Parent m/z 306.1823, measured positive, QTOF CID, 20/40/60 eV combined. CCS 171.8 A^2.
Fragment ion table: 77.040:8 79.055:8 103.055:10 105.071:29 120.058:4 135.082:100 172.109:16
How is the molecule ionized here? [M+H]+. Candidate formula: C16H23N3O3. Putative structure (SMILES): COc1ccccc1C(C)N(C)CC(=O)N1CCNC(=O)C1.
